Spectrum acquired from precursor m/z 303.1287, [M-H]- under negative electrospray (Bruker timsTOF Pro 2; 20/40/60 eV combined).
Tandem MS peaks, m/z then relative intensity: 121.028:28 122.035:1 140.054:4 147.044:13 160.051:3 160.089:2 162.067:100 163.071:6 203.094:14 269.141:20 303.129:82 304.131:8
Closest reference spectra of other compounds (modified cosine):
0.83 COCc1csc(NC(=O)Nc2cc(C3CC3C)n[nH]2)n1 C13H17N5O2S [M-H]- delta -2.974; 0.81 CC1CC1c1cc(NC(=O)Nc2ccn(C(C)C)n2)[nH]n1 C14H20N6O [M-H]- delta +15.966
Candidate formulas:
C15H26ClO2P (+0.3 ppm), C15H20N4OS (+0.6 ppm), C17H18F2N2O (-9.0 ppm); 32 CHNOPSFCl formulas within 10 ppm
Molecular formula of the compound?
C15H20N4OS
Structural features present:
amide; pyrazole; thiazole
Candidate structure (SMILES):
CC(C)Cc1nc(C(=O)Nc2cc(C3CC3C)n[nH]2)cs1
